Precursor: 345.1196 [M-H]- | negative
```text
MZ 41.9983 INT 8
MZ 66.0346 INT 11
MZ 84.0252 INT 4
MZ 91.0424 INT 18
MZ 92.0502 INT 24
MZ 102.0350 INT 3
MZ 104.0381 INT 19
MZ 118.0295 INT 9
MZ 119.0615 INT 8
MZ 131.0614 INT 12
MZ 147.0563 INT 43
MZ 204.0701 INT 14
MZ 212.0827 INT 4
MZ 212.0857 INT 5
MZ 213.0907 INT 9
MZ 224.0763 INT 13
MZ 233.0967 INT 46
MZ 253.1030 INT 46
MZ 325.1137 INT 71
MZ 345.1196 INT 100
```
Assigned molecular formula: C14H20F2N4O2S. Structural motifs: urea, benzene ring, pyrrolidine. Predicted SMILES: CN=S(=O)(c1ccc(NC(=O)N2CCC(F)(F)C2)cc1)N(C)C. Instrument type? Orbitrap ID-X, MSn scans merged into one pseudo-MS2. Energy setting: merged NCE 20/30/40/60.
